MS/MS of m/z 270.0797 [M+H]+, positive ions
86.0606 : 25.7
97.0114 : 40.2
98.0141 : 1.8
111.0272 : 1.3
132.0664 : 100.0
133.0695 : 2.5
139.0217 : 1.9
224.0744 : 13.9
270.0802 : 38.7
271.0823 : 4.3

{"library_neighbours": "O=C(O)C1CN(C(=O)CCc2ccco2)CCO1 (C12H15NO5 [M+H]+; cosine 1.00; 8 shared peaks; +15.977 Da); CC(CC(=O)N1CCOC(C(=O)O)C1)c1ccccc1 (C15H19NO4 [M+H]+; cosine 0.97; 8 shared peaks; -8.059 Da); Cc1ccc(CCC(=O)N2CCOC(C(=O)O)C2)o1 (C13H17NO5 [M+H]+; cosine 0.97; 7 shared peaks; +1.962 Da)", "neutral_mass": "269.0722", "formula": "C12H15NO4S", "fragments": "224.0744 C11H14NO2S+, 132.0664 C5H10NO3+, 97.0114 C5H5S+, 86.0606 C4H8NO+", "groups": "carboxylic acid; amide; morpholine; thiophene", "smiles": "O=C(O)C1CN(C(=O)CCc2cccs2)CCO1", "instrument": "Bruker timsTOF Pro 2", "collision_energy": "20 eV", "ccs": "154.2"}
